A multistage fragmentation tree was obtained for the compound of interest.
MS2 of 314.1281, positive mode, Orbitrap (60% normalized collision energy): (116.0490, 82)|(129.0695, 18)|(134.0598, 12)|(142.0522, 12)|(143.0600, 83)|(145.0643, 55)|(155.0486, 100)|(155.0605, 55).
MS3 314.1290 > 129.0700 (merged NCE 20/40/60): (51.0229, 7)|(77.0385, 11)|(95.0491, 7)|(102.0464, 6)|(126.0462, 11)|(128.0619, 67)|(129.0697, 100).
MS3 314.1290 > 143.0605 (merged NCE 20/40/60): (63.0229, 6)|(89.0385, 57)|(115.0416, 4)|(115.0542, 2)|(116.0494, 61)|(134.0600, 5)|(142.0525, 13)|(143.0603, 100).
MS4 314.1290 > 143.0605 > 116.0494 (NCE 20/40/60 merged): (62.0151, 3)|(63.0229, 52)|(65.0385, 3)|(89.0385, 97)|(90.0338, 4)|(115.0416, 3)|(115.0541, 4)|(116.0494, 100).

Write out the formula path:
C20H16N3O+ -(C10H7N3O)-> C10H9+
C20H16N3O+ -(C11H9NO)-> C9H7N2+ -(CHN)-> C8H6N+
Precursor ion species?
[M+H]+
Which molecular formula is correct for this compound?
C20H15N3O
Can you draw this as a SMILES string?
O=C(NN=Cc1c[nH]c2ccccc12)c1cccc2ccccc12
